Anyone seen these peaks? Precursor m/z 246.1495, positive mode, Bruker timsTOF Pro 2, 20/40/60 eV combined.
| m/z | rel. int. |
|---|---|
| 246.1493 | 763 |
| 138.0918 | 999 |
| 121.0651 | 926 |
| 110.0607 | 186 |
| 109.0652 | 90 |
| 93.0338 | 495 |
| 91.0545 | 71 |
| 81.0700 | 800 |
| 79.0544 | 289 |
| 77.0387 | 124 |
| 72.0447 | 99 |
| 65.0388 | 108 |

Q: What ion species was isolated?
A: [M+H-CH3OH]+
Q: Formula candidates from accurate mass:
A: C13H24FNO4 (-1.8 ppm), C16H23NO3 (+2.3 ppm), C14H20FN5 (-6.6 ppm); 9 CHNOPSFCl formulas within 10 ppm
Q: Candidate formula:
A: C16H23NO3
Q: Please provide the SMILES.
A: COC(=O)C1C2CCC(C2)C1NC(=O)C1CC=CCC1
